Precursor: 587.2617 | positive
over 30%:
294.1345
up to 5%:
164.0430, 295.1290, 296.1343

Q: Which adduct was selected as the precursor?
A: [2M+H]+
Q: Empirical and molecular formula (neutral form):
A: C15H19NO5
Q: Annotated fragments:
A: 294.1345 C15H20NO5+
Q: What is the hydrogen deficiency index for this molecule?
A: 7
Q: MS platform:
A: Bruker timsTOF Pro 2
Q: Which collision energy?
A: 20 eV
Q: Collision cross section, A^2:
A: 237.6
